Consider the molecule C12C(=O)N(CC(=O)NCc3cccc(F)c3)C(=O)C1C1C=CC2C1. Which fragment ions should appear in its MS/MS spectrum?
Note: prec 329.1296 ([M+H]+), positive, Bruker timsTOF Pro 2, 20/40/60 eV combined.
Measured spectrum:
- large [over 30%]: 109.0455 [C7H6F+]; 263.0828 [C13H12FN2O3+]
- medium [5 to 30%]: 83.0294; 110.0244; 176.0712; 329.1297 [C18H18FN2O3+]
- small [up to 5%]: 204.0658 [C11H10NO3+]
